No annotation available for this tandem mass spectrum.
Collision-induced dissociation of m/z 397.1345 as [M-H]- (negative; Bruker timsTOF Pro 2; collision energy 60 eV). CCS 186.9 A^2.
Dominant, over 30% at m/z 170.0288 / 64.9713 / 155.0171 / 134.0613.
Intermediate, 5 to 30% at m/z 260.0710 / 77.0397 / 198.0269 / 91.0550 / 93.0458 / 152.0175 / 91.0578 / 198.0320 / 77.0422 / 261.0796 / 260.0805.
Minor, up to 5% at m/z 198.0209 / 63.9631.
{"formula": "C20H22N4O3S", "smiles": "Cc1ccc(S(=O)(=O)NCc2ccccc2)cc1C(=O)NC(C)c1ncc[nH]1"}
